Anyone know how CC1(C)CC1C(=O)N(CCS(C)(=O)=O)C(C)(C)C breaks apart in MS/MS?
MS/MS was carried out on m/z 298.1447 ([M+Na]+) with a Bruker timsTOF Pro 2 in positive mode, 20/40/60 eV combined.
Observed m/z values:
97.0654, 11 (C6H9O+); 125.0841, 5 (C7H11NO+); 140.1078, 70 (C8H14NO+); 196.1700, 27 (C12H22NO+); 202.0882, 13 (C7H17NNaO2S+); 242.0826, 6 (C9H17NNaO3S+); 298.1462, 100 (C13H25NNaO3S+)
CCS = 168.5
